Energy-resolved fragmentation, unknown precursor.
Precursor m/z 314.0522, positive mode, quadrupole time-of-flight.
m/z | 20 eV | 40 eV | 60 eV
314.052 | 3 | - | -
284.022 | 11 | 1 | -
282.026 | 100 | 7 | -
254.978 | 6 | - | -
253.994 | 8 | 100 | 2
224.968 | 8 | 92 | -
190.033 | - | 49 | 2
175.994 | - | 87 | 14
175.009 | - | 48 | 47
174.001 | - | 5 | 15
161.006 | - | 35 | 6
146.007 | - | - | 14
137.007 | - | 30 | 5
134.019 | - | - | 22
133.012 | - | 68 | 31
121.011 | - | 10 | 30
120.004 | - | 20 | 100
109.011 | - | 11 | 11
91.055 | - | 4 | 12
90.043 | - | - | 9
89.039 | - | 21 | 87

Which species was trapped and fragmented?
[M+H]+
Main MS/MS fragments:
282.026 C12H12NO3S2+, 253.994 C10H8NO3S2+, 224.968 C9H5O3S2+, 175.994 C9H4O2S+, 161.006 C9H5OS+, 134.019 C8H6S+, 133.012 C8H5S+
State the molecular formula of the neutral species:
C13H15NO4S2
Predicted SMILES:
CCN(C)S(=O)(=O)c1c(C(=O)OC)sc2ccccc12
